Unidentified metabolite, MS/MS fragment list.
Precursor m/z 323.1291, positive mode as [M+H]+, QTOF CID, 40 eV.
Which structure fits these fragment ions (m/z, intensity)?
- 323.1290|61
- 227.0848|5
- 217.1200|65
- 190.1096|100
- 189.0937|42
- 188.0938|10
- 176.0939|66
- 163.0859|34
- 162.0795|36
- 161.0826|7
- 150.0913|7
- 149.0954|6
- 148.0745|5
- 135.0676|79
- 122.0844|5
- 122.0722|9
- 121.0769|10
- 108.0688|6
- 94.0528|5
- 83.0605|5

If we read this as [M+H]+, the neutral should be 323.1291 - 1.0073 = 322.1218 Da.
10 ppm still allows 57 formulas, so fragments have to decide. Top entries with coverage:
C13H18N6O2S +2.0 ppm, 100%
C8H13F3N10O -2.4 ppm, 100%
C18H15FN4O -3.6 ppm, 100%
C15H19ClN4O2 +6.7 ppm, 100%
The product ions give C13H18N6O2S and C8H13F3N10O the same support; formula: C13H18N6O2S (+2.0 ppm, RDBE 8).
Fragment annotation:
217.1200 C10H13N6+, loss of C3H6O2S
190.1096 C9H12N5+, loss of C4H7NO2S
188.0938 C9H10N5+, loss of C4H9NO2S
176.0939 C8H10N5+, loss of C5H9NO2S
161.0826 C8H9N4+, loss of C5H10N2O2S
135.0676 C6H7N4+, loss of C7H12N2O2S
83.0605 C4H7N2+, loss of C9H12N4O2S
Fragment-to-structure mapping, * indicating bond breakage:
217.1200 *N1CCN(c2ccc3nnc(C)n3n2)CC1
135.0676 *c1ccc2nnc(C)n2n1
83.0605 *N1CCN(*)CC1
Assigned: 1-(cyclopropanesulfonyl)-4-{3-methyl-[1,2,4]triazolo[4,3-b]pyridazin-6-yl}piperazine / C13H18N6O2S / Cc1nnc2ccc(N3CCN(S(=O)(=O)C4CC4)CC3)nn12
